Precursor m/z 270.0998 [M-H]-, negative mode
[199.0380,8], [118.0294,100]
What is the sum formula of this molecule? C13H13N5O2. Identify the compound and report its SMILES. CCCOc1ccccc1-c1nc2[nH][nH]nc-2c(=O)n1. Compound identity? Zaprinast. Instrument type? Orbitrap ID-X. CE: NCE 60%.
